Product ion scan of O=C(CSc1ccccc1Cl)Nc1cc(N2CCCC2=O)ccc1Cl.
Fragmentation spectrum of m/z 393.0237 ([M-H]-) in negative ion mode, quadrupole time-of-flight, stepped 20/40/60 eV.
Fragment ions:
142.973:564 156.989:54 173.072:25 182.968:162 207.033:27 209.049:166 226.011:21 235.028:116 240.026:28 266.005:237 319.041:23 393.024:999
Collision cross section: 194.4
